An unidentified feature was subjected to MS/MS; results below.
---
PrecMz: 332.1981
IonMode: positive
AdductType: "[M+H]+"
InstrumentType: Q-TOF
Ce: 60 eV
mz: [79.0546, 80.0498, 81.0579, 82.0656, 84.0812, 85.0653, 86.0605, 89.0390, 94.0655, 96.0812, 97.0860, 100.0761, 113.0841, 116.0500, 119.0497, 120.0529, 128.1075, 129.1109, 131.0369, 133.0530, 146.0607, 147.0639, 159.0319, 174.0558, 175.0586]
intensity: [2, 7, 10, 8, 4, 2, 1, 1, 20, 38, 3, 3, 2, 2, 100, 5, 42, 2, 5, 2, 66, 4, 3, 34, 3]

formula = C18H25N3O3
smiles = COc1ccc2[nH]c(C(=O)N(C)CC3CC(OC)CN3C)cc2c1
